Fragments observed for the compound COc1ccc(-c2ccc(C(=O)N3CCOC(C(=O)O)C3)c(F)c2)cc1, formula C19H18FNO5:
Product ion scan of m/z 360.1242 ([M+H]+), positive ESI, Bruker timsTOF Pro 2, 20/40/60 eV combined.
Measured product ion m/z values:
M/Z	157.0460	158.0532	170.0537	186.0485	201.0716	214.0430	229.0670	360.1251
Int.	27	141	71	173	94	35	1000	43
